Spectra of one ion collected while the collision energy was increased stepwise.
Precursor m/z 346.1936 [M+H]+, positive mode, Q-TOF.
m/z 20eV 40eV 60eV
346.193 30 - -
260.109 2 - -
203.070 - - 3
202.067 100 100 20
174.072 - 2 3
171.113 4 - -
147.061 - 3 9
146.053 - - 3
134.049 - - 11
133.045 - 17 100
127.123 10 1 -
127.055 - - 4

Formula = C19H24FN3O2
Smiles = C1CN(CC(C)O)CCN1C(=O)c1ccc(-c2ccc(F)cc2)n1C
